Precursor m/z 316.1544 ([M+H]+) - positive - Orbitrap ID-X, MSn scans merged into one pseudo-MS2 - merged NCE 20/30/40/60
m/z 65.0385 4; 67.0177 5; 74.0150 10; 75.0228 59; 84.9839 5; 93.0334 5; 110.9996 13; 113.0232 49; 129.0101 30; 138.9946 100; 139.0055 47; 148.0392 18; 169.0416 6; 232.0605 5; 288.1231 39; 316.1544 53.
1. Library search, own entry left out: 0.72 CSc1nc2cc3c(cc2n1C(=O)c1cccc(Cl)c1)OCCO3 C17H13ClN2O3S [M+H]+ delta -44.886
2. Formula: C18H21NO4
3. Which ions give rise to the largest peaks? 288.1231 C16H18NO4+, 113.0232 C5H5O3+, 93.0334 C6H5O+, 75.0228 C6H3+, 74.0150 C6H2+
4. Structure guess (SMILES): c1oc(C(=O)Nc2ccc(CCCC)cc2)cc(=O)c1OCC
